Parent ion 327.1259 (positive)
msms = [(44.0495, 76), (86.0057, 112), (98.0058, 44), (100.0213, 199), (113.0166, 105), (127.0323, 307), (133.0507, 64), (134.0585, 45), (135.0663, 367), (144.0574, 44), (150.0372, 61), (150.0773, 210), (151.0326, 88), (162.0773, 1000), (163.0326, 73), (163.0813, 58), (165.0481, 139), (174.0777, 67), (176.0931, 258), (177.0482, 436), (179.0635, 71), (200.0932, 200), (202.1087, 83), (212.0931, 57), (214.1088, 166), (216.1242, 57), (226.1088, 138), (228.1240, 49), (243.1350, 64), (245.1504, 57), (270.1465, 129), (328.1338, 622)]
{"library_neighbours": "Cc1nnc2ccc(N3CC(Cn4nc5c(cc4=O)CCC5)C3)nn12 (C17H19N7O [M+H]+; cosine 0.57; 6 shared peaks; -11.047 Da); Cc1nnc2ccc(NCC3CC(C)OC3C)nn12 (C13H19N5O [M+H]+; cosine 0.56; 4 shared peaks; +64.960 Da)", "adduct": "[M]+", "formula": "C15H17N7S", "fragments": "177.0482 C9H9N2S+; 176.0931 C8H10N5+; 162.0773 C7H8N5+; 135.0663 C6H7N4+; 127.0323 C5H7N2S+", "instrument": "Orbitrap ID-X", "collision_energy": "NCE 45"}
